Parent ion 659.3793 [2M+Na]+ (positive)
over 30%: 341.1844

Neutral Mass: 318.1943
Formula: C18H26N2O3
Fragments: 341.1844 C18H26N2NaO3+
Rdbe: 7
Instrument: Bruker timsTOF Pro 2
Collision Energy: 60 eV
Ccs: 258.7
